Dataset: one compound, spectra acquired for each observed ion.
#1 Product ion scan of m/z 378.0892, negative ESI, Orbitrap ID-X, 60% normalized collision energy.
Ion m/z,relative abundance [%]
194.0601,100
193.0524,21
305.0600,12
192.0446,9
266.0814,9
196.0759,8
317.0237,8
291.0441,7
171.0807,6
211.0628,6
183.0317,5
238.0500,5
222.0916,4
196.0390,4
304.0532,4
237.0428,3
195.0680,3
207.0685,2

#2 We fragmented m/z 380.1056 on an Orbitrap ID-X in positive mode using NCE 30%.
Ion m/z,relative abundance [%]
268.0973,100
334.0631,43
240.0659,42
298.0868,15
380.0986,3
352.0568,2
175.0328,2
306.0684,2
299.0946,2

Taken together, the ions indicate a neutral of 379.0965 from 378.0892 as [M-H]-; 379.0983 from 380.1056 as [M+H]+.
What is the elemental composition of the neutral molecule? C22H18ClNO3. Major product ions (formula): from the [M+H]+ precursor, 334.0631 C20H13ClNO2+, 298.0868 C20H12NO2+, 268.0973 C16H14NO3+, 240.0659 C14H10NO3+. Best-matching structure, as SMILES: CC1=C(C(=O)OCC)C(c2cccc(Cl)c2)C2=C(N1)c1ccccc1C2=O.
